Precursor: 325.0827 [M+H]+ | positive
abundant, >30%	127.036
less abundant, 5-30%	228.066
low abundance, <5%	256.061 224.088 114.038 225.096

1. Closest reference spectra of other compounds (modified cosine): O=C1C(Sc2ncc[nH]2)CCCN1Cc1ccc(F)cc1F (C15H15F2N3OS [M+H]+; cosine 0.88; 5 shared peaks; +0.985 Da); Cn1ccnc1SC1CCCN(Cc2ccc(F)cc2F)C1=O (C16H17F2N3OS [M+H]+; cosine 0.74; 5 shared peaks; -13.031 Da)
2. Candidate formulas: C9H20Cl2F2N4S (+0.1 ppm), C15H14F2N2O2S (+3.1 ppm), C9H16F4N2O4S (-3.9 ppm), C8H14F5N4O2P (-6.3 ppm), C14H13F5O3 (-9.4 ppm); 86 CHNOPSFCl formulas within 10 ppm
3. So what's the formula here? C15H14F2N2O2S
4. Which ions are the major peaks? 256.061 C12H12F2NOS+, 228.066 C11H12F2NS+, 127.036 C7H5F2+
5. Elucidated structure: O=C1C(Sc2ncco2)CCCN1Cc1ccc(F)cc1F
6. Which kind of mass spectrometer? Bruker timsTOF Pro 2
7. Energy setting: 40 eV
